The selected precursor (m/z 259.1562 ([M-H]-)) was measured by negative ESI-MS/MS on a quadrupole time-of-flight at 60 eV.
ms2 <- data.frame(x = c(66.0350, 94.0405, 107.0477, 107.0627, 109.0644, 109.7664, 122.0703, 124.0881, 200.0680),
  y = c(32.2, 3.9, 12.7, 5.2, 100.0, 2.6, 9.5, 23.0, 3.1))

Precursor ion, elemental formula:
C14H19N4O-
Suggest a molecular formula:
C14H20N4O
Compute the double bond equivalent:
7
Molecular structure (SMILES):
c1ccc(C(=O)Nc2cc(CC)nn2C)n1C(C)C
